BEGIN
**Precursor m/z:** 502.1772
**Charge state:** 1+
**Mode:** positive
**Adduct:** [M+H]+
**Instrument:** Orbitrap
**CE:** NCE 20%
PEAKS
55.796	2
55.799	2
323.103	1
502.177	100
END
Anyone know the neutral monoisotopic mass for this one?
501.1700
Formula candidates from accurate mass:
C28H24FN3O5 (-0.2 ppm), C22H32ClN3O6S (-0.2 ppm), C17H35ClF2NO9P (-1.4 ppm), C14H35ClF2N7O2PS2 (+2.3 ppm), C19H32FNO11S (+3.8 ppm); 175 CHNOPSFCl formulas within 5 ppm
Suggest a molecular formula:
C28H24FN3O5
Class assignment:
Organooxygen compounds / Ethers
Functional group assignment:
amide, methoxy, benzene ring, pyridine, aryl fluoride
Tentative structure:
COc1cc2nccc(Oc3ccc(NC(=O)C4(C(=O)Nc5ccc(F)cc5)CC4)cc3)c2cc1OC
Which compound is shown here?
Cabozantinib
